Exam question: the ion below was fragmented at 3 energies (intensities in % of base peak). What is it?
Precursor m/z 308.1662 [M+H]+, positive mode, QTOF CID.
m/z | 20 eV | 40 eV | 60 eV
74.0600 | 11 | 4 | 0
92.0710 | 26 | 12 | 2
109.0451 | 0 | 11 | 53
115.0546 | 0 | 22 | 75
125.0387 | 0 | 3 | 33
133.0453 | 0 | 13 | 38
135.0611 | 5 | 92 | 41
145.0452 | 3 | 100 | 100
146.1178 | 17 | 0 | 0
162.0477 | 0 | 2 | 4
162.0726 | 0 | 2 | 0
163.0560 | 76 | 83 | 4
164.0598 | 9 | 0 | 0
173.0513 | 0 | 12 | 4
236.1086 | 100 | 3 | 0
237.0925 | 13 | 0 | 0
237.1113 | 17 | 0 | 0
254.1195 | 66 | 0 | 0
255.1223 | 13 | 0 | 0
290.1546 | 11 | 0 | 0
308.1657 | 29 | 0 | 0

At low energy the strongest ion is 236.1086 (C13H15FNO2+), but at high energy 145.0452 (C10H6F+) outgrows it.
{"formula": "C17H22FNO3", "smiles": "O=C(NCC(O)COCC1CC1)C1CC1c1cccc(F)c1"}
